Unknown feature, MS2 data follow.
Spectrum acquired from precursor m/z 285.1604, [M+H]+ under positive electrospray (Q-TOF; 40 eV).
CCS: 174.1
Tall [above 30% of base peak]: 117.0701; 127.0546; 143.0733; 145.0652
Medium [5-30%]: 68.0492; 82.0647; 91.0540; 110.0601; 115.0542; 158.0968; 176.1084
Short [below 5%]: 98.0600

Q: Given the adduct [M+H]+, what is the neutral mass? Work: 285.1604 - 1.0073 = 284.1531 Da.
Candidate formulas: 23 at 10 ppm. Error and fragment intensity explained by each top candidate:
C8H22FN6O2P +1.9 ppm, 88%
C17H20N2O2 +2.3 ppm, 99%
C10H17FN8O +7.7 ppm, 76%
C17H20N2O2 (+2.3 ppm, RDBE 9) gives the best fit to the product ions.
Assign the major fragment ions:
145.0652 C10H9O+, loss of C7H12N2O
143.0733 C10H9N+, loss of C7H12NO2
127.0546 C10H7+, loss of C7H14N2O2
117.0701 C9H9+, loss of C8H12N2O2
115.0542 C9H7+, loss of C8H14N2O2
Suggested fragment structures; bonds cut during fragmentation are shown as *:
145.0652 *C(=O)C1CC1c1ccccc1
117.0701 *C1CC1c1ccccc1
115.0542 *C1CC1c1ccccc1
It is N-[(3,5-dimethyl-1,2-oxazol-4-yl)methyl]-N-methyl-2-phenylcyclopropane-1-carboxamide, C17H20N2O2; SMILES string Cc1noc(C)c1CN(C)C(=O)C1CC1c1ccccc1.
